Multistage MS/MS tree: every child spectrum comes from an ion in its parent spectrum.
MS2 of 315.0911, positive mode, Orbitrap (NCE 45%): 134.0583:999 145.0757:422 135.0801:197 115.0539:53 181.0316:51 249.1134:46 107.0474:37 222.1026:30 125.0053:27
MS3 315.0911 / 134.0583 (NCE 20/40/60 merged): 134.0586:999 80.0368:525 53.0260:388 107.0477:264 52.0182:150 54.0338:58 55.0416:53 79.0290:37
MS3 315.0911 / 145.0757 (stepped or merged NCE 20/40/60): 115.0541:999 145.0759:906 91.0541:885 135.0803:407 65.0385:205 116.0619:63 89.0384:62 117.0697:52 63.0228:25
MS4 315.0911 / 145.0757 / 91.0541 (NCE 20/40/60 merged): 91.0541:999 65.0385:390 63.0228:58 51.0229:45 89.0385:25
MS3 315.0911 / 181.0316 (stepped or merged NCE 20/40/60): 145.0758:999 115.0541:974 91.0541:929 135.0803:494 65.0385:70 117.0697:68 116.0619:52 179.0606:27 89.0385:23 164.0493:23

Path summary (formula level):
C15H15N4O2S+, minus C9H9O2S gives C6H6N4+
C15H15N4O2S+, minus C6H6N4 gives C9H9O2S+
1. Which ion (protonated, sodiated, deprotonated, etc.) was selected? [M+H]+
2. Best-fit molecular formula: C15H14N4O2S
3. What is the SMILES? O=S(=O)(Nc1cccn2cnnc12)c1ccc2c(c1)CCC2
4. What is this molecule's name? N-{[1,2,4]TRIAZOLO[4,3-A]PYRIDIN-8-YL}-2,3-DIHYDRO-1H-INDENE-5-SULFONAMIDE
